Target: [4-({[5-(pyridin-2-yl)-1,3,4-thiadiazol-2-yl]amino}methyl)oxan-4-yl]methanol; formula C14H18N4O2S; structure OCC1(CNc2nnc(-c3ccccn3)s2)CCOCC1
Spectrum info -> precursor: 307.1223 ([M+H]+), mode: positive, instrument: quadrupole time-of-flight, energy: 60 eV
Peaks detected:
(75.002 7%)
(77.027 6%) = C5H3N+
(77.040 18%) = C6H5+
(78.035 63%) = C5H4N+
(79.042 12%) = C5H5N+
(79.055 21%) = C6H7+
(80.051 4%) = C5H6N+
(81.071 6%) = C6H9+
(91.055 11%) = C7H7+
(92.051 3%) = C6H6N+
(104.038 60%)
(105.046 100%)
(122.007 10%)
(123.014 6%)
(124.022 7%)
(136.022 5%)
(137.018 13%)
(162.012 31%) = C7H4N3S+
(179.039 21%) = C7H7N4S+
(191.040 23%) = C8H7N4S+
